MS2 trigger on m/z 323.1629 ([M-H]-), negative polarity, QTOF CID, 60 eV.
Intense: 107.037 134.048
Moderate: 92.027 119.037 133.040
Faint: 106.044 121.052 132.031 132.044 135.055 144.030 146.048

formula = C17H20N6O
smiles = CCCCc1ccc(NC(=O)Cn2cnc3c(N)ncnc32)cc1
name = 2-(6-amino-9H-purin-9-yl)-N-(4-butylphenyl)acetamide
